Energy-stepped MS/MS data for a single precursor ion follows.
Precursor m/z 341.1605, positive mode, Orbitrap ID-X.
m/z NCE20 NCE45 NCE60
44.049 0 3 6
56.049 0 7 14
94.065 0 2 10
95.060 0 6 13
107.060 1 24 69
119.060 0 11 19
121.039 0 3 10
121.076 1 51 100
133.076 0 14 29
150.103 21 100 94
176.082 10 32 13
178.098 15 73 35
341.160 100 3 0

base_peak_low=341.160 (C18H21N4O3+); base_peak_high=121.076 (C7H9N2+)
Question: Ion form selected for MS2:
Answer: [M+H]+
Question: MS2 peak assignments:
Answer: 178.098 C9H12N3O+; 176.082 C9H10N3O+; 150.103 C8H12N3+; 133.076 C8H9N2+; 121.076 C7H9N2+; 119.060 C7H7N2+; 107.060 C6H7N2+; 95.060 C5H7N2+
Question: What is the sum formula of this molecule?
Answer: C18H20N4O3
Question: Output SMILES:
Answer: CCOc1ccc(NC(=O)N2CCN(c3cccnc3)C(=O)C2)cc1
